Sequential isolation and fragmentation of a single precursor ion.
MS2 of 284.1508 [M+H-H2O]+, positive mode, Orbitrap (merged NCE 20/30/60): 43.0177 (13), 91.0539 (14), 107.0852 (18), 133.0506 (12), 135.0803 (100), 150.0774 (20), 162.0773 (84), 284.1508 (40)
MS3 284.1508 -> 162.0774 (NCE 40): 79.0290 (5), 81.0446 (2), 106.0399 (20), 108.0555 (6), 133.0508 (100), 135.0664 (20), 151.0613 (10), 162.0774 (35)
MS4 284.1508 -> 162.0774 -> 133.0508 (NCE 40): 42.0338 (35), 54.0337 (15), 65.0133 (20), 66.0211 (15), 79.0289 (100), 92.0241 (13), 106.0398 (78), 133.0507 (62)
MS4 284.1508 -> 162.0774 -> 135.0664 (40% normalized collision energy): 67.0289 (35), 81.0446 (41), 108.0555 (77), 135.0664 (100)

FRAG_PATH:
C15H18N5O+ -(C8H10O)-> C7H8N5+ -(CH3N)-> C6H5N4+
C15H18N5O+ -(C8H10O)-> C7H8N5+ -(CHN)-> C6H7N4+
Molecular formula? C15H19N5O2. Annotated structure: Cc1cc(C(O)CCNc2ncnc3c2ncn3C)c(C)o1.
